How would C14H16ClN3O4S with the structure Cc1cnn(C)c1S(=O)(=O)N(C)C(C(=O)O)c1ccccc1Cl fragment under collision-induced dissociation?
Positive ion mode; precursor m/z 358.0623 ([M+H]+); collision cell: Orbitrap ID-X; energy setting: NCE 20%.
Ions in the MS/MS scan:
97.0758=11
141.0100=8
154.0415=20
159.0219=3
169.0049=59
190.0642=100
233.9983=4
312.0562=7
358.0612=46
